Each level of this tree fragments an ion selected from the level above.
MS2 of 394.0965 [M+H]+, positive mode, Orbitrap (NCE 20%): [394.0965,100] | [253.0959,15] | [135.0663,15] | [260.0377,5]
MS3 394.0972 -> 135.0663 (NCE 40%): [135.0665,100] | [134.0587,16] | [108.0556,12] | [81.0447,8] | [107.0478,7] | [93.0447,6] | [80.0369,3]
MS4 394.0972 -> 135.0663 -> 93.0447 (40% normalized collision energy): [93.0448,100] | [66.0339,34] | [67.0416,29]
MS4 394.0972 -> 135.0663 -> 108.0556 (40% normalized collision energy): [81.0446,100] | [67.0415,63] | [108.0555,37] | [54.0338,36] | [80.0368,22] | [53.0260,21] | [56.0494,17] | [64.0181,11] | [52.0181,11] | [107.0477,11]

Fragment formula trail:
C19H16N5O3S+ -(C13H9NO3S)-> C6H7N4+ -(CH2N2)-> C5H5N2+
C19H16N5O3S+ -(C13H9NO3S)-> C6H7N4+ -(CHN)-> C5H6N3+
1. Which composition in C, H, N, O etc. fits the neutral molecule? C19H15N5O3S
2. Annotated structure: O=C(Nc1nc2ccncc2[nH]1)c1ccc(NS(=O)(=O)c2ccccc2)cc1
